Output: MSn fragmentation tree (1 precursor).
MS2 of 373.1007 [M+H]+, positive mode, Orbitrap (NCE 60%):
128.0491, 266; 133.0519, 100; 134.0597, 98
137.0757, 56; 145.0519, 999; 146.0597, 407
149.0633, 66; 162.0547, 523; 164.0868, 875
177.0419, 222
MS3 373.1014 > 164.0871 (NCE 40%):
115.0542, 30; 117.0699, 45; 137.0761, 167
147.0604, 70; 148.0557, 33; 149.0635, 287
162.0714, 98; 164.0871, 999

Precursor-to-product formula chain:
C19H18FN2O3S+ -(C9H7NO3S)-> C10H11FN+
1. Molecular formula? C19H17FN2O3S
2. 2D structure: c1cc2[nH]c(=O)ccc2cc1S(=O)(=O)N1CCc2cc(F)cc(C)c2C1
